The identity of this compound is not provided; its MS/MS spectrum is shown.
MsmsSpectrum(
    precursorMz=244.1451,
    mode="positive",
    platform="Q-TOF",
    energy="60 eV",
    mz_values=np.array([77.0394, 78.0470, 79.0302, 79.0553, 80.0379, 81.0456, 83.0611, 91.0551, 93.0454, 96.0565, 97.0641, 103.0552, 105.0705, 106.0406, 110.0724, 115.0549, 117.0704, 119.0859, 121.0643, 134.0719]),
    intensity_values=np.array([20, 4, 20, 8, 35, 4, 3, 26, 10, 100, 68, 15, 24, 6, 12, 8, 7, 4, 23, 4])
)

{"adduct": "[M+H]+", "neutral_mass": "243.1372", "precursor_ion": "C14H18N3O+", "fragments": "110.0724 C5H8N3+; 105.0705 C8H9+; 103.0552 C8H7+; 96.0565 C4H6N3+; 91.0551 C7H7+; 80.0379 C4H4N2+; 79.0302 C4H3N2+; 77.0394 C6H5+", "diagnostic_ions": "91.0551 = benzyl/tropylium, 77.0394 = phenyl", "formula": "C14H17N3O", "rdbe": "8", "groups": "amide, benzene ring, pyrazole", "smiles": "c1(CCc2cc(NC(C)=O)[nH]n2)ccccc1C", "name": "N-{3-[2-(2-methylphenyl)ethyl]-1H-pyrazol-5-yl}acetamide"}
